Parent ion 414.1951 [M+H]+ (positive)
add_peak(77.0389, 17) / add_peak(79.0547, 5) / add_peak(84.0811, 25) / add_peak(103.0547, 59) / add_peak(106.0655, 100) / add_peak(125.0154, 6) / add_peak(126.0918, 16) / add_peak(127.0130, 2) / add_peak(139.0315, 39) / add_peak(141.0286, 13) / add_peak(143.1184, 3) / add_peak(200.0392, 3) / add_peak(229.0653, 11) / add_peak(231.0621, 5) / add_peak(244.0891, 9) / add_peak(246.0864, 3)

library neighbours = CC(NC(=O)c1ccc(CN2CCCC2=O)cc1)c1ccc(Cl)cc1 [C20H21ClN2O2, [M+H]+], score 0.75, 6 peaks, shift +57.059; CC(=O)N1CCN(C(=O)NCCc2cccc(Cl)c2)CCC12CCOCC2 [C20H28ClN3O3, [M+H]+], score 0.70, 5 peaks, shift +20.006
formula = C23H28ClN3O2
precursor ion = C23H29ClN3O2+
diagnostic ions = 125.0154 = chlorobenzyl; 84.0811 = tetrahydropyridinium (piperidine type); 77.0389 = phenyl
name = N-(1-acetylpiperidin-4-yl)-2-{[1-(4-chlorophenyl)ethyl](phenyl)amino}acetamide
smiles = CC(=O)N1CCC(NC(=O)CN(c2ccccc2)C(C)c2ccc(Cl)cc2)CC1
instrument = Bruker timsTOF Pro 2
collision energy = 60 eV
ccs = 198.2
